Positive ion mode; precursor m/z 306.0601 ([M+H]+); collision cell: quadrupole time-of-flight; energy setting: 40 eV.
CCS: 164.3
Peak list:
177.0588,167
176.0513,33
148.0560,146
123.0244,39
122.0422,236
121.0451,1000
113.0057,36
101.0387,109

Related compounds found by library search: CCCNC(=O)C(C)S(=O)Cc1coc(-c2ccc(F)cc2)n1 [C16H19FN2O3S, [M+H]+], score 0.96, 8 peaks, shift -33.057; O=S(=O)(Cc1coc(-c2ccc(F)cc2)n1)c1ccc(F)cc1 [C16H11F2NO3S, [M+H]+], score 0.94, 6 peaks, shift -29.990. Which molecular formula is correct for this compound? C15H12FNO3S. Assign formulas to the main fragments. 176.0513 C10H7FNO+, 148.0560 C9H7FN+, 113.0057 C5H5OS+. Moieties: benzene ring; furan; aryl fluoride. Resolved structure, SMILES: Cc1occc1S(=O)Cc1coc(-c2ccc(F)cc2)n1.
